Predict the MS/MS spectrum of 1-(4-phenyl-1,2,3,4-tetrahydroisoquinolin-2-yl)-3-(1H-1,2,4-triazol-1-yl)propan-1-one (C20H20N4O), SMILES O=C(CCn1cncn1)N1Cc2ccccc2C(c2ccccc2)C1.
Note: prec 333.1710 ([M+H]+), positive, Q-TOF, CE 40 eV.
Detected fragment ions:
m/z (Th)	abundance
115.055	48
178.079	35
193.102	100
264.139	39
Collision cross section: 179.4
